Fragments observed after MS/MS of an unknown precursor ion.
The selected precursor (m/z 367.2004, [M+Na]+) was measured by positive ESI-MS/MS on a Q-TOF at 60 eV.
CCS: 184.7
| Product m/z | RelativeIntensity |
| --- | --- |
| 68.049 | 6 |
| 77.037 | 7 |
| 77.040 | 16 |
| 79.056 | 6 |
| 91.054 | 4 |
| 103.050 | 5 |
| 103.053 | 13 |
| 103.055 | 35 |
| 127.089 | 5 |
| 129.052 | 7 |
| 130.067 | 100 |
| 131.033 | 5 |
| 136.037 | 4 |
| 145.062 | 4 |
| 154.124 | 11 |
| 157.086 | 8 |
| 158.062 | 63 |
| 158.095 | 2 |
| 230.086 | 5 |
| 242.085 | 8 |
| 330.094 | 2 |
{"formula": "C20H28N2O3", "smiles": "Cc1ccccc1C1(C(=O)N2CCCC(O)(CC(N)=O)C2)CCCC1", "name": "2-{3-hydroxy-1-[1-(2-methylphenyl)cyclopentanecarbonyl]piperidin-3-yl}acetamide"}
